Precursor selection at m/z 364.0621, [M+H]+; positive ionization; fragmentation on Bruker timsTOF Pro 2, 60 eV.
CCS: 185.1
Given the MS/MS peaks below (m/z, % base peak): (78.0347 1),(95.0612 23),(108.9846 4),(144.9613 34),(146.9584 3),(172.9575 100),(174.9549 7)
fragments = 172.9575 C7H3Cl2O+, 144.9613 C6H3Cl2+, 108.9846 C6H2Cl+, 95.0612 C5H7N2+
formula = C17H15Cl2N3O2
rdbe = 11
smiles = O=C(Nc1ccncc1)C1CCCN1C(=O)c1cc(Cl)ccc1Cl
